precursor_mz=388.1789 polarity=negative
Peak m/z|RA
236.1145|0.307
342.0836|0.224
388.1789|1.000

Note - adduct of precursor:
[M-H]-
Candidate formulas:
C15H29F2NO8 (+0.1 ppm), C19H24FN5O3 (-0.4 ppm), C14H25ClFN9O (+1.8 ppm), C22H23N5O2 (+2.6 ppm), C14H27N7O4S (+4.2 ppm); 39 CHNOPSFCl formulas within 5 ppm
From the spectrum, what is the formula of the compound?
C19H24FN5O3
Assign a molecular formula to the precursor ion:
C19H23FN5O3-
Degrees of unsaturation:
10
Resolved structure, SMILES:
Cn1ccc(N2CCCC(NC(=O)NC(CO)Cc3ccc(F)cc3)C2=O)n1
Instrument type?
Orbitrap ID-X
Collision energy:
NCE 20%
